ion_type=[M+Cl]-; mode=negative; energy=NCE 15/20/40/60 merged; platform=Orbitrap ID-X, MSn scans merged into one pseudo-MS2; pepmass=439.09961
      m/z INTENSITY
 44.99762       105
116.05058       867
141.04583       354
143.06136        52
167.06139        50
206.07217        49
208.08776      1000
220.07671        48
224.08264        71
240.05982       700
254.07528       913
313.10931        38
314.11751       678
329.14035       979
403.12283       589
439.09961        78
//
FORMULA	C22H20N4O2S
PRECURSOR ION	C22H20ClN4O2S-
GROUPS	amide; methoxy; thioether; benzene ring; pyrazole; pyrimidine
SMILES	COc1ccc(NC(=O)CSc2cc(C)nc3c(-c4ccccc4)cnn23)cc1
